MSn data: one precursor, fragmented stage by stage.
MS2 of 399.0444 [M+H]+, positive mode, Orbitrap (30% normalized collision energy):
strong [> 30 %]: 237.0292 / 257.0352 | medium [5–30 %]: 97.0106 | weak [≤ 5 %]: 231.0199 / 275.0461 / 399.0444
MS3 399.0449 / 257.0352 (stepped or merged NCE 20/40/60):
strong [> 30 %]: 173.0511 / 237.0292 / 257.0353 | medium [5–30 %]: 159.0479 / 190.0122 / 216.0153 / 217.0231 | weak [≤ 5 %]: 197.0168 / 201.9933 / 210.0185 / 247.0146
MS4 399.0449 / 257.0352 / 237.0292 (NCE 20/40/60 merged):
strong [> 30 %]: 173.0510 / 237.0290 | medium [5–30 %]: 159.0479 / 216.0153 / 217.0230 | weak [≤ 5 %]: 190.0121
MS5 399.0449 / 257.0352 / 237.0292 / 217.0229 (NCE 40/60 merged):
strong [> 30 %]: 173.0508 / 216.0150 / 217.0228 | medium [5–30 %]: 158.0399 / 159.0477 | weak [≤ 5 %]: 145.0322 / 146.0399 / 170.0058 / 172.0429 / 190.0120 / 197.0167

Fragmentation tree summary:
C17H14F3N2O2S2+, minus C6H6O2S gives C11H8F3N2S+, minus FH gives C11H7F2N2S+, minus FH gives C11H6FN2S+
1. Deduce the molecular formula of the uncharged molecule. C17H13F3N2O2S2
2. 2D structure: C1C(OC(=O)Cc2cccs2)CN1c1nc2c(C(F)(F)F)cccc2s1
